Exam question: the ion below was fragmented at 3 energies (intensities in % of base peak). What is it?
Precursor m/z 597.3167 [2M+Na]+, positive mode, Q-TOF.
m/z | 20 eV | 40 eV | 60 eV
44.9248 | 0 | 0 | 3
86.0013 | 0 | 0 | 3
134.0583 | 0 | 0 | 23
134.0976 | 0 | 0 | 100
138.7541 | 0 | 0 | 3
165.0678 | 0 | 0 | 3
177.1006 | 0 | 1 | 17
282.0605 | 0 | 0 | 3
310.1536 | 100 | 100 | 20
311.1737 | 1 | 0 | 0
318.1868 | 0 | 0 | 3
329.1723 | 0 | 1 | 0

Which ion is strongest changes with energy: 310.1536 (C16H21N3NaO2+) at the low end, 134.0976 (C9H12N+) at the high end.
Fragments	310.1536 C16H21N3NaO2+, 134.0976 C9H12N+, 134.0583 C6H9NNaO+
Formula	C16H21N3O2
Name	N-[2-methyl-1-(pyridin-2-yl)propyl]-5-(propan-2-yl)-1,2-oxazole-3-carboxamide
Smiles	CC(C)c1cc(C(=O)NC(c2ccccn2)C(C)C)no1
